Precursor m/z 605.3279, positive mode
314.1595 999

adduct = [2M+Na]+
neutral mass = 291.1695
formula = C14H21N5O2
fragments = 314.1595 C14H21N5NaO2+
instrument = Bruker timsTOF Pro 2
collision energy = 20 eV
ccs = 227.0
